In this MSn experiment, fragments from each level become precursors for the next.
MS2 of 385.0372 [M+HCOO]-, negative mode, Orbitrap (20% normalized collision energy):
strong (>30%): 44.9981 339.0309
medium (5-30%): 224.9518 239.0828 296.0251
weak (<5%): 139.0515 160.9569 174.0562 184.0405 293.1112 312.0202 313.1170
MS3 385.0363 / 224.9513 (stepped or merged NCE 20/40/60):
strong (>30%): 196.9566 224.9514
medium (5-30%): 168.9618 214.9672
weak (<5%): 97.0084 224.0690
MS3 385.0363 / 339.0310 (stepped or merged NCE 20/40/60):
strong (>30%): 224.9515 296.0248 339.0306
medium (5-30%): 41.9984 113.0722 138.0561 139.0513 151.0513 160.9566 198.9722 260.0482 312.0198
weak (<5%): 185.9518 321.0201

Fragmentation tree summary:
C16H15Cl2N2O5-, minus C6H12N2O3 gives C10H3Cl2O2-
C16H15Cl2N2O5-, minus CH2O2 gives C15H13Cl2N2O3-
What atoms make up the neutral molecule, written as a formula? C15H14Cl2N2O3. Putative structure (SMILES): NC(=O)C1CCCN1C(=O)Cc1coc2c(Cl)c(Cl)ccc12.
